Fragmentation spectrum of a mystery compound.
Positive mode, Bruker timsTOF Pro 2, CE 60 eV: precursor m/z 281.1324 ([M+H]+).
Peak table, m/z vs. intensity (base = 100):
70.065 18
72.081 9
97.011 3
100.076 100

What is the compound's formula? C14H20N2O2S
Molecular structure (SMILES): O=C(CN1CCOCC1)N1CCCC1c1cccs1
State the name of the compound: 2-(morpholin-4-yl)-1-[2-(thiophen-2-yl)pyrrolidin-1-yl]ethan-1-one
